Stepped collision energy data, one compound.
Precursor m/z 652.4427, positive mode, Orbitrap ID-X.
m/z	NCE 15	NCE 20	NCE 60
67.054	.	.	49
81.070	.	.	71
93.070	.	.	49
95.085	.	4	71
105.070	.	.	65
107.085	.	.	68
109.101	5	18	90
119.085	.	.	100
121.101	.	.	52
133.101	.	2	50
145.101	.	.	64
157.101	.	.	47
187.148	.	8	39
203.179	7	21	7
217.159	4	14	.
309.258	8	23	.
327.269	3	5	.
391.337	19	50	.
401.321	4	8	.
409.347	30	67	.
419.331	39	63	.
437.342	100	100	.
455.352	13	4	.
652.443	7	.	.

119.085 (C9H11+) becomes the base peak at high energy, while 437.342 (C30H45O2+) holds that role at low energy.
Question: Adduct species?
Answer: [M+NH4]+
Question: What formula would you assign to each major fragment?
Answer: 455.352 C30H47O3+; 437.342 C30H45O2+; 419.331 C30H43O+; 409.347 C29H45O+; 391.337 C29H43+; 309.258 C23H33+; 217.159 C15H21O+; 203.179 C15H23+
Question: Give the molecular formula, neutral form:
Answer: C36H58O9
Question: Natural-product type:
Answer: Terpenoids > Triterpenoids
Question: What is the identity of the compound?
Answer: Momordicoside L
Question: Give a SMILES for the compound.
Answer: CC(CC=CC(C)(C)O)C1CCC2(C)C3C(OC4OC(CO)C(O)C(O)C4O)C=C4C(CCC(O)C4(C)C)C3(C=O)CCC12C
Question: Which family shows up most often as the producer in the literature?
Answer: Cucurbitaceae
